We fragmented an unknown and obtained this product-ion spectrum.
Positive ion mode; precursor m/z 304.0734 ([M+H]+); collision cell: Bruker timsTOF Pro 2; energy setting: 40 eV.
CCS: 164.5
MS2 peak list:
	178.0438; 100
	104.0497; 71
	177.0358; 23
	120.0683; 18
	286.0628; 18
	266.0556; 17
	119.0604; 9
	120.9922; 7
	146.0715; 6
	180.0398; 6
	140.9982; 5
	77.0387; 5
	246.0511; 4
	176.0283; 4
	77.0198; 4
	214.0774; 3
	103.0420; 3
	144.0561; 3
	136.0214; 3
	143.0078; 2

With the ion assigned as [M+H]+, the free molecule has mass 304.0734 - 1.0073 = 303.0661.
10 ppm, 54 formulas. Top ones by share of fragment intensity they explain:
C8H14N7O2PS -2.0 ppm, 97%
C12H12F3N3OS +2.7 ppm, 99%
C8H11FN7O3P +5.4 ppm, 99%
Product-ion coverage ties C12H12F3N3OS with C8H11FN7O3P; formula assigned as C12H12F3N3OS (+2.7 ppm, RDBE 7).
Key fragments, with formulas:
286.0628 C12H11F3N3S+, loss of water (H2O)
266.0556 C12H10F2N3S+, loss of FH3O
180.0398 C5H8F2N3S+, loss of C7H5FO
178.0438 C8H8N3S+, loss of C4H5F3O
146.0715 C8H8N3+, loss of C4H5F3OS
140.9982 C4H4F3S+, loss of C8H9N3O
120.9922 C4H3F2S+, loss of C8H10FN3O
Fragment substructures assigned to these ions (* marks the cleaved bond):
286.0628 *C(CSc1nnc(-c2ccccc2)[nH]1)CC(F)(F)F
178.0438 *Sc1nnc(-c2ccccc2)[nH]1
146.0715 *c1nnc(-c2ccccc2)[nH]1
140.9982 *SCC(*)CC(F)(F)F
So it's OC(CSc1nnc(-c2ccccc2)[nH]1)CC(F)(F)F, which fits C12H12F3N3OS.
Note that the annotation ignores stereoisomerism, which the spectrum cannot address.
